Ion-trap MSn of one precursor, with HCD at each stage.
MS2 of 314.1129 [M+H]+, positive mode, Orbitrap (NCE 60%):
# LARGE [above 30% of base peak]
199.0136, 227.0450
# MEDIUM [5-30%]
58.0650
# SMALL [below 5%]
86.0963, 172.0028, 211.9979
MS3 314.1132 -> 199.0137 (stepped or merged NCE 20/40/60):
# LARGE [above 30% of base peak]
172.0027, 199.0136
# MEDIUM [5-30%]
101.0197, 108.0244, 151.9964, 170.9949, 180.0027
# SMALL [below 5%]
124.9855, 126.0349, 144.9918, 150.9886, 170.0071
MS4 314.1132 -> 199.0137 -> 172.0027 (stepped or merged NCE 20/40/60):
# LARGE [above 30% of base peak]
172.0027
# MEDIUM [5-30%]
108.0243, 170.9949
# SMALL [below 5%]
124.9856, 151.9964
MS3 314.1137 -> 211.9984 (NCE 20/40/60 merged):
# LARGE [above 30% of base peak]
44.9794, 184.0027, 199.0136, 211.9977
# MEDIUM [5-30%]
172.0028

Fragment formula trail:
C14H18F2N3OS+ -(C6H13NO)-> C8H5F2N2S+ -(CHN)-> C7H4F2NS+
C14H18F2N3OS+ -(C5H14N2)-> C9H4F2NOS+
Question: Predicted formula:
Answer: C14H17F2N3OS
Question: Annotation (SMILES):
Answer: CC(=O)N(CCCN(C)C)c1nc2c(F)cc(F)cc2s1
